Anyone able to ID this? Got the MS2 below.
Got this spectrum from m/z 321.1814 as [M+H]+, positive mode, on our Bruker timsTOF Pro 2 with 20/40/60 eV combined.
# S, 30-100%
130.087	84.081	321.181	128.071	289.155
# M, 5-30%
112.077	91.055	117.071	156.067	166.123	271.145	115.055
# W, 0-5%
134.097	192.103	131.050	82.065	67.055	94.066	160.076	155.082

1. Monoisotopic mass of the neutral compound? 320.1736
2. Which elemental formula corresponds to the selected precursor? C17H25N2O4+
3. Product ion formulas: 130.087 C6H12NO2+; 128.071 C6H10NO2+; 84.081 C5H10N+
4. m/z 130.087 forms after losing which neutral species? C11H13NO2
5. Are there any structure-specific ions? 91.055 = benzyl/tropylium, 84.081 = tetrahydropyridinium (piperidine type)
6. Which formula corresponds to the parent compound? C17H24N2O4
7. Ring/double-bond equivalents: 7
8. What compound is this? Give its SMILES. COCC(Cc1ccccc1)NC(=O)N1CCCC(C(=O)O)C1
